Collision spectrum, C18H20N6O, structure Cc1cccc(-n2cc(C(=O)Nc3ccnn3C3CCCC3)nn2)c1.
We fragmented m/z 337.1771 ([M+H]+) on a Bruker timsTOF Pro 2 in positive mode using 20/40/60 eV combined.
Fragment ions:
337.1777:16 309.1714:10 269.1150:10 241.1093:100 224.0840:9 213.1135:21 198.0873:9 148.0762:10 145.0763:8 132.0790:7 130.0654:58 120.0811:35 110.0352:13 107.0733:49 106.0654:10 103.0545:8 94.0403:9 91.0545:10 83.0480:11
